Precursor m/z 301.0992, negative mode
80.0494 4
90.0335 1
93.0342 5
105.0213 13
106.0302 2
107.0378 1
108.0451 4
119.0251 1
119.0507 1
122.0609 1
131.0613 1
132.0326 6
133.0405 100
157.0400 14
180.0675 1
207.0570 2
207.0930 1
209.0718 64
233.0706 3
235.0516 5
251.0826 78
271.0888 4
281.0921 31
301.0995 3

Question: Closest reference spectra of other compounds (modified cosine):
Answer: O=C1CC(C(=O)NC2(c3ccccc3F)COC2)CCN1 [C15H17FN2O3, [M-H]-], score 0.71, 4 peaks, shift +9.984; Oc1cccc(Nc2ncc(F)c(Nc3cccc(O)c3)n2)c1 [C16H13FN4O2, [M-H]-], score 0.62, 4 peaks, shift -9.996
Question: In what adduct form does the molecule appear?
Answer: [M-H]-
Question: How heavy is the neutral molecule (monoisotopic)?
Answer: 302.1067
Question: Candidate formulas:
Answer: C14H17F3N2S (+0.1 ppm), C16H15FN2O3 (-0.6 ppm), C12H11FN8O (+8.2 ppm); 50 CHNOPSFCl formulas within 10 ppm
Question: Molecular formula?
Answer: C16H15FN2O3
Question: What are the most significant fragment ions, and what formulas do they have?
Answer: 281.0921 C16H13N2O3-, 251.0826 C15H11N2O2-, 235.0516 C14H7N2O2-, 209.0718 C13H9N2O-, 157.0400 C9H5N2O-, 133.0405 C7H5N2O-, 132.0326 C7H4N2O-, 105.0213 C6H3NO-
Question: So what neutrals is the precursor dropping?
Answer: FH (hydrogen fluoride) to 281.0921
Question: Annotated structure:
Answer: Cn1ccc(C(=O)NC2(c3ccccc3F)COC2)cc1=O
Question: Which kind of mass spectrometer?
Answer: Bruker timsTOF Pro 2
Question: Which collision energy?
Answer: stepped 20/40/60 eV
Question: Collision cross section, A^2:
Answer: 193.4
